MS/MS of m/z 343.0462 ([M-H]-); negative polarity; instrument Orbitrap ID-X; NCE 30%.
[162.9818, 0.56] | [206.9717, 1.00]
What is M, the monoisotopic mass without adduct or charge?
344.0536
Elemental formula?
C14H18BrFN2O2
